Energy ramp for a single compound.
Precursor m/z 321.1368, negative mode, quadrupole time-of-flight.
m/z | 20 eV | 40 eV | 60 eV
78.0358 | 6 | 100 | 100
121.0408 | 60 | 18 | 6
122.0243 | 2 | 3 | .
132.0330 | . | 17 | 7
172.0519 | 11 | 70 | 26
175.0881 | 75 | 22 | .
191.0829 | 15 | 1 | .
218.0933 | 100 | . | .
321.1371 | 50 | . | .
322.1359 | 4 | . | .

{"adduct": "[M-H]-", "fragments": "175.0881 C10H11N2O-, 172.0519 C9H6N3O-, 132.0330 C7H4N2O-, 121.0408 C6H5N2O-, 78.0358 C5H4N-", "formula": "C18H18N4O2", "smiles": "CC(C)C(NC(=O)c1ccncc1)c1nc(-c2ccccc2)no1", "name": "N-[2-methyl-1-(3-phenyl-1,2,4-oxadiazol-5-yl)propyl]pyridine-4-carboxamide"}
